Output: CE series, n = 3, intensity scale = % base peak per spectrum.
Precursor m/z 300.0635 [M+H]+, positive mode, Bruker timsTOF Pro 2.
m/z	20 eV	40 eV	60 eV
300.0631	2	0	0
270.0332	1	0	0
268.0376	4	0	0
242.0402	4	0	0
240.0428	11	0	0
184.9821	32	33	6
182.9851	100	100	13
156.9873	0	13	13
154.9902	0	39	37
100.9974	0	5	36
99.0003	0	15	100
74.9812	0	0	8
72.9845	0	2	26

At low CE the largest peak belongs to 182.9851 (C8H4ClO3+); by high CE, 99.0003 (C5H4Cl+) is largest.
Base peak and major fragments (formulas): 240.0428 C11H11ClNO3+, 182.9851 C8H4ClO3+, 154.9902 C7H4ClO2+, 99.0003 C5H4Cl+. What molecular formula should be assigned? C13H14ClNO5. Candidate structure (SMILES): COC(=O)C(C)(C)NC(=O)c1cc(Cl)c2c(c1)OCO2. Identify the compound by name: methyl 2-[(7-chloro-1,3-dioxaindan-5-yl)formamido]-2-methylpropanoate.
